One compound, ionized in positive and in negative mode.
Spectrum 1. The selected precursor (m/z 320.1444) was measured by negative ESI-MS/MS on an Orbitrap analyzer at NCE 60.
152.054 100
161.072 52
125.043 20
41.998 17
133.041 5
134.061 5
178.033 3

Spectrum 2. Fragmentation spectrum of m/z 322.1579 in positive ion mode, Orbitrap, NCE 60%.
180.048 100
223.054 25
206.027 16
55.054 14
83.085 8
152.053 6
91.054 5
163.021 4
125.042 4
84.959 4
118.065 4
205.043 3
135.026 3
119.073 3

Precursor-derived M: 321.1517 from 320.1444 as [M-H]-, 321.1506 from 322.1579 as [M+H]+.
Q: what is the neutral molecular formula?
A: C16H23N3O2S
Q: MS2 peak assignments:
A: from the [M-H]- precursor, 178.033 C9H8NOS-; 152.054 C8H10NS-; 41.998 CNO-
Q: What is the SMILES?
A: NC(=O)c1c(NC(=O)NC2CCCCC2)sc2c1CCCC2
